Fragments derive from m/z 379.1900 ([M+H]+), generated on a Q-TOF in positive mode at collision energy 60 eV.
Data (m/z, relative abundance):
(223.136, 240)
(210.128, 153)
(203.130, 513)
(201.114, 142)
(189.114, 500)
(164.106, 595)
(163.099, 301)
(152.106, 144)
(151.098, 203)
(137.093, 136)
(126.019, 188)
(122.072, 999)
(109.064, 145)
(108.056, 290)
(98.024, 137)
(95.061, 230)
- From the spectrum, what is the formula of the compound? C17H23FN6O3
- Propose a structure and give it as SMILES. COc1cc(C(=O)N(C)CC2CC(F)CN2c2ccnc(N(C)C)n2)on1
